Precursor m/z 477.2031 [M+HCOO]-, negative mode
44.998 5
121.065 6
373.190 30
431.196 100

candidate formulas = C26H28N2O4 (0.0 ppm), C20H33ClF4O3 (-1.2 ppm), C20H34Cl2N4O2 (-2.3 ppm), C23H35ClF2OS (-3.8 ppm), C16H30Cl2N10 (+3.9 ppm); 71 CHNOPSFCl formulas within 5 ppm
formula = C26H28N2O4
fragments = 431.196 C26H27N2O4-
groups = amide; benzene ring
smiles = Cc1cccc(C)c1OCC(=O)Nc1cccc(NC(=O)COc2c(C)cccc2C)c1
instrument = Orbitrap ID-X
collision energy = 20% (normalized)
